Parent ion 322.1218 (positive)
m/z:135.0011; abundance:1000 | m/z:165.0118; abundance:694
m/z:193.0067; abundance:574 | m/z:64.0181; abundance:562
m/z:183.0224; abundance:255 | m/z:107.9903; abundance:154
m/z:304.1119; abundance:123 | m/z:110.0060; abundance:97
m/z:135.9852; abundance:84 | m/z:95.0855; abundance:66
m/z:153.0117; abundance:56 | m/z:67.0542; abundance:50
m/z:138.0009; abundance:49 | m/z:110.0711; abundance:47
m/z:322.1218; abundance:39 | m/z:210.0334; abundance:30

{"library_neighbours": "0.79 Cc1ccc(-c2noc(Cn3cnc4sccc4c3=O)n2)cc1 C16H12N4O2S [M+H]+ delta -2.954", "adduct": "[M+H]+", "formula": "C15H19N3O3S", "fragments": "304.1119 C15H18N3O2S+; 193.0067 C8H5N2O2S+; 165.0118 C7H5N2OS+; 135.9852 C6H2NOS+; 135.0011 C6H3N2S+", "smiles": "O=C(Cn1cnc2sccc2c1=O)NCC1(O)CCCCC1", "instrument": "Orbitrap ID-X, MSn scans merged into one pseudo-MS2", "collision_energy": "stepped or merged NCE 15/20/30/40/60"}
